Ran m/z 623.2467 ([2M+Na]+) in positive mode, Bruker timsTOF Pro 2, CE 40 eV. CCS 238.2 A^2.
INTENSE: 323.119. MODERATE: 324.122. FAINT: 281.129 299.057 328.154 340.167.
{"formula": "C14H18F2N2O3"}
